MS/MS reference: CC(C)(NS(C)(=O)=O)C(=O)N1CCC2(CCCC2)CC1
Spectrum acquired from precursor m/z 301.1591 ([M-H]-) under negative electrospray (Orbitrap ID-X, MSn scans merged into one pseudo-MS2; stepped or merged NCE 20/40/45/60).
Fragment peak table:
40.0191		0.04 [C2H2N-]
44.9977		0.07
63.9623		0.74 [O2S-]
76.9701		0.05 [CHO2S-]
77.9780		0.26 [CH2O2S-]
78.9733		0.07 [HNO2S-]
78.9858		0.18 [CH3O2S-]
79.9570		0.04 [O3S-]
93.9967		0.16 [CH4NO2S-]
119.0046		0.12 [C3H5NO2S-]
134.0279		1.00 [C4H8NO2S-]
301.1591		0.71 [C14H25N2O3S-]
